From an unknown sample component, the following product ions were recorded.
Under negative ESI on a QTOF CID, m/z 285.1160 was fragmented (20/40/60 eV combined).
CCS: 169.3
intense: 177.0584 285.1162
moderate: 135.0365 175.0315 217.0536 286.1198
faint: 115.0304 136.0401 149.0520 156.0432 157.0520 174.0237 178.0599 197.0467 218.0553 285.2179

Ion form [M-H]-; neutral M computed as 285.1160 + 1.0073 = 286.1233.
Formula: C15H15FN4O, +1.0 ppm, RDBE 10 (one of 31 candidates at 10 ppm).
Observed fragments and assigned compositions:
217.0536 C10H6FN4O-, loss of C5H8
177.0584 C8H6FN4-, loss of C7H8O
157.0520 C8H5N4-, loss of C7H9FO
Assign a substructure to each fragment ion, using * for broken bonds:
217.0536 *CC(=O)Nc1ccc(-n2cncn2)c(F)c1
177.0584 *Nc1ccc(-n2cncn2)c(F)c1
157.0520 *Nc1ccc(-n2cncn2)c(*)c1
The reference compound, O=C(CC1C=CCC1)Nc1ccc(-n2cncn2)c(F)c1, has the formula C15H15FN4O.
